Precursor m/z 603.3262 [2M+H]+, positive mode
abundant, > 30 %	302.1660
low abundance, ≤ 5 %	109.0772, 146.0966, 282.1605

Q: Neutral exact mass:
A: 301.1590
Q: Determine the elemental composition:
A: C17H20FN3O
Q: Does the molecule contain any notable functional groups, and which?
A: amide; benzene ring; pyrrolidine; pyrazole
Q: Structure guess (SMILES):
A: Cc1n[nH]c(C)c1CC(=O)N1CCC(F)(c2ccccc2)C1
Q: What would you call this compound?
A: 2-(3,5-dimethyl-1H-pyrazol-4-yl)-1-(3-fluoro-3-phenylpyrrolidin-1-yl)ethan-1-one
Q: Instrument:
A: Bruker timsTOF Pro 2
Q: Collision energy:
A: 40 eV
Q: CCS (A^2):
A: 264.7
